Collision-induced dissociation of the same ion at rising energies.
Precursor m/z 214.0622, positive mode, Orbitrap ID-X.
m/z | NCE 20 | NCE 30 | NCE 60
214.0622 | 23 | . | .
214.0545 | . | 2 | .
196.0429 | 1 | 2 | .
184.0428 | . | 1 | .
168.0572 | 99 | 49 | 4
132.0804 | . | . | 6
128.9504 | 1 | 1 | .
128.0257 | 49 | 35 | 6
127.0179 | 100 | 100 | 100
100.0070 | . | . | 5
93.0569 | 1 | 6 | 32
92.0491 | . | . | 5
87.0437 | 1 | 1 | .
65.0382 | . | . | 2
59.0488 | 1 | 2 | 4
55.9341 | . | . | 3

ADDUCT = [M+H]+
FRAGMENTS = 168.0572 C9H11ClN+; 128.0257 C6H7ClN+; 93.0569 C6H7N+
FORMULA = C10H12ClNO2
SMILES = CC(C)(Nc1ccc(Cl)cc1)C(=O)O
